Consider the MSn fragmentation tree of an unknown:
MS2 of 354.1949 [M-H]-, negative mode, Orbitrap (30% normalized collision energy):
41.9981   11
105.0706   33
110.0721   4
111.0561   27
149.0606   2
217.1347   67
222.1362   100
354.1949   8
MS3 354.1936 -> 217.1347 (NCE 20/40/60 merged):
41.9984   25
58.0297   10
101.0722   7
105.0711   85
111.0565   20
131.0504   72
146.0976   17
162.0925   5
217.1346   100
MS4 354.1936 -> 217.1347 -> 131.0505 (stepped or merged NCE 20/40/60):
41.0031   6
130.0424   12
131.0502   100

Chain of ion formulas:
C19H24N5O2- -(C6H7N3O)-> C13H17N2O- -(C4H10N2)-> C9H7O-
1. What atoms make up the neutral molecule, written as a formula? C19H25N5O2
2. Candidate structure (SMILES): Cc1ccc(CC(=O)N2CCN(C(=O)Nc3cc(C)nn3C)CC2)cc1
